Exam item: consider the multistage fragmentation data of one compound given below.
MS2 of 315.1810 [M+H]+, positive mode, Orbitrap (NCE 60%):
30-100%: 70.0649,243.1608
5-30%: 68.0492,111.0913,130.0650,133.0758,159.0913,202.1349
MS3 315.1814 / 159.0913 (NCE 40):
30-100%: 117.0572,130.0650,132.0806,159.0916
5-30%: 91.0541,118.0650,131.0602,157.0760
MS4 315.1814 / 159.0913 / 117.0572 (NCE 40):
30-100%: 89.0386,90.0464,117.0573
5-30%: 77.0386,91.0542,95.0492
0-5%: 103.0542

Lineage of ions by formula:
C17H23N4O2+, minus C7H12N2O2 gives C10H11N2+, minus C2H4N gives C8H7N+
Which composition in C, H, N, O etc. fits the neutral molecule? C17H22N4O2
Deduced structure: CCOC(=O)N1CCN(c2cc(C)nn2-c2ccccc2)CC1
Which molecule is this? Ethyl 4-(3-methyl-1-phenyl-1H-pyrazol-5-yl)piperazine-1-carboxylate
